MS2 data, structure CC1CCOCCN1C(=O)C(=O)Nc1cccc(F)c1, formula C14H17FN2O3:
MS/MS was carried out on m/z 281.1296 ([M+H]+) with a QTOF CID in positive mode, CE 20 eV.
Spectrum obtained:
INTENSE, >30%: 209.073. MODERATE, 5-30%: 88.041, 142.087, 237.105, 239.082, 281.130. FAINT, <5%: 112.054, 139.039, 191.065, 225.068, 227.082.
CCS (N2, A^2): 162.0
